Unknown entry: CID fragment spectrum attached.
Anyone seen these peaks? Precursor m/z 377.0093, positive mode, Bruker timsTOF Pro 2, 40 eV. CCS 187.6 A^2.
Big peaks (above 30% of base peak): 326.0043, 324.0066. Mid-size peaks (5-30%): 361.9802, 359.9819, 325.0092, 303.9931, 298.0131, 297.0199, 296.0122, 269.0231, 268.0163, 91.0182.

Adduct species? [M+H]+. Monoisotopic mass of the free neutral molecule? 376.0018. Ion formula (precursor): C17H11Cl2N2O4+. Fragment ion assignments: 359.9819 C17H8Cl2NO4+; 324.0066 C17H7ClNO4+; 296.0122 C16H7ClNO3+. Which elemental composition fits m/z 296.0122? C16H7ClNO3+. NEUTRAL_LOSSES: H3N (ammonia) to 359.9819. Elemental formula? C17H10Cl2N2O4. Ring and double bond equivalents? 13. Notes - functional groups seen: amide; benzene ring; aryl chloride. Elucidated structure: NC(=O)c1ccc(Cl)c(NC(=O)c2cc(=O)c3cc(Cl)ccc3o2)c1.
